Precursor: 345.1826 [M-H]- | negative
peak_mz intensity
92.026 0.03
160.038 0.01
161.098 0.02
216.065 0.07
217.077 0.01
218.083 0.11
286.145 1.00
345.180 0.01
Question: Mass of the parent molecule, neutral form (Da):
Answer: 346.1893
Question: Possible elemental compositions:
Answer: C19H26N2O4 (+1.8 ppm), C9H27FN8O3S (-3.5 ppm), C18H31ClO4 (-3.5 ppm), C9H25ClF2N10 (-6.2 ppm); 38 CHNOPSFCl formulas within 10 ppm
Question: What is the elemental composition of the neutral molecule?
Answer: C19H26N2O4
Question: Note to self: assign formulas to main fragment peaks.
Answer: 286.145 C17H20NO3-; 218.083 C12H12NO3-; 216.065 C12H10NO3-; 92.026 C6H4O-
Question: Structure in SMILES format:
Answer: C(C(N)=O)C1(O)CCCN(C(=O)c2cccc(OC3CCCC3)c2)C1
Question: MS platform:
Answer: Bruker timsTOF Pro 2
Question: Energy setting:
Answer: stepped 20/40/60 eV
Question: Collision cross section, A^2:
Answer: 183.3
